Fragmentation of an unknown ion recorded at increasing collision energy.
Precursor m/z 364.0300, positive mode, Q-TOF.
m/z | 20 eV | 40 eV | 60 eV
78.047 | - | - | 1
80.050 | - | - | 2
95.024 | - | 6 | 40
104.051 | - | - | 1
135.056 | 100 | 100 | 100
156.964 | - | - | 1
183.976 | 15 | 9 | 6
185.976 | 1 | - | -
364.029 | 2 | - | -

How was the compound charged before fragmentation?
[M+H]+
Dominant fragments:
183.976 C7H7BrN+; 135.056 C7H7N2O+; 95.024 C4H3N2O+
Provide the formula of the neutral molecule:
C15H14BrN3O3
Connectivity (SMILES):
n1(C2CC2)cc(C(=O)NC(C(=O)O)c2ccccc2Br)cn1
